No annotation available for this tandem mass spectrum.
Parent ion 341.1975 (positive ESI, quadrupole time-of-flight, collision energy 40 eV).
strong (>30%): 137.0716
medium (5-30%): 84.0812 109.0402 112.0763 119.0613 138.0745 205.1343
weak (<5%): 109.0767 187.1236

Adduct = [M+H]+
Formula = C19H24N4O2
Smiles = CCCc1[nH]ncc1C(=O)N1CCCC(C(=O)Nc2ccccc2)C1
